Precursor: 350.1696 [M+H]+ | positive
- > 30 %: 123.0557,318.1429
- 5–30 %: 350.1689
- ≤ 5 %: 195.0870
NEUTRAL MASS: 349.1613
CANDIDATE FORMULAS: C15H22F3N3O3 (+2.9 ppm), C19H25FNO2P (+4.7 ppm), C13H27N5O2S2 (+4.9 ppm); 53 CHNOPSFCl formulas within 10 ppm
FORMULA: C15H22F3N3O3
FRAGMENTS: 318.1429 C14H19F3N3O2+; 123.0557 C6H7N2O+
NEUTRAL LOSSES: CH4O (methanol) to 318.1429
SMILES: COCc1nn(C)cc1C(=O)N1CC(C)(C)OC(C)(C(F)(F)F)C1
INSTRUMENT: Bruker timsTOF Pro 2
COLLISION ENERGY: 20/40/60 eV combined
CCS: 174.9
